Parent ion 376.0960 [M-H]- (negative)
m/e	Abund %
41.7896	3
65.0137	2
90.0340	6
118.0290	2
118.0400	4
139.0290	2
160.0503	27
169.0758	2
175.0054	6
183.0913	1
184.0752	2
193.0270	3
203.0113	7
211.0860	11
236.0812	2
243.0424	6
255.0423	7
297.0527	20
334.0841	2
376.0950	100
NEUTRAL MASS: 377.1043
FORMULA: C20H16ClN5O
GROUPS: ketone, guanidine, benzene ring, pyridine, aryl chloride
SMILES: O=C1CCCC2=C1C(c1ccccc1Cl)N1NC(c3ccncc3)=NC1=N2
INSTRUMENT: Orbitrap ID-X
COLLISION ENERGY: stepped or merged NCE 20/45/60
